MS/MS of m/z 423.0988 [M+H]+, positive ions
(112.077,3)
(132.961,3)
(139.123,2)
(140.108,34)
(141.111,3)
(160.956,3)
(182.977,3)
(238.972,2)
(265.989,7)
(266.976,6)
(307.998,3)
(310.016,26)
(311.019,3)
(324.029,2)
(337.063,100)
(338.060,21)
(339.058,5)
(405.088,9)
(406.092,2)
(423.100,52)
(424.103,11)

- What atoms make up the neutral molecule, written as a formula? C19H20Cl2N4O3
- Determine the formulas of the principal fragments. 405.088 C19H19Cl2N4O2+; 337.063 C15H15Cl2N4O+; 265.989 C11H6Cl2N3O+; 160.956 C6H3Cl2O+; 140.108 C8H14NO+; 132.961 C5H3Cl2+; 112.077 C6H10NO+
- Neutral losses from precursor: H2O (water) to 405.088
- Connectivity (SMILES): n1nc(Oc2cccc(Cl)c2Cl)ccc1C(=O)N1CCN(CC)C(=O)C1(C)C
- MS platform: Bruker timsTOF Pro 2
- Which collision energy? 20/40/60 eV combined
- Collision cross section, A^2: 202.8
